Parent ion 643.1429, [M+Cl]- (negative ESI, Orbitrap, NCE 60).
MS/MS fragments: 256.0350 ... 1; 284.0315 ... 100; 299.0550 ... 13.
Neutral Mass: 608.1741
Candidate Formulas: C23H33ClN4O13 (+0.4 ppm), C28H32O15 (-1.0 ppm), C23H29FN10O5S2 (-2.1 ppm), C23H35Cl2F4N4O4P (+4.3 ppm), C19H30Cl2F4N10O4 (-4.9 ppm); 475 CHNOPSFCl formulas within 5 ppm
Formula: C28H32O15
Fragments: 299.0550 C16H11O6-
Class: Flavonoids / Flavonoid glycosides
Np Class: Shikimates and Phenylpropanoids; Flavonoids; Flavones
Smiles: C1(C)OC(OCC2OC(Oc3cc(O)c4c(=O)cc(-c5ccc(OC)c(O)c5)oc4c3)C(O)C(O)C2O)C(O)C(O)C1O
Name: diosmin
Reported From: Citrus reticulata, Citrus deliciosa, Pratia nummularia, Mentha x piperita and others
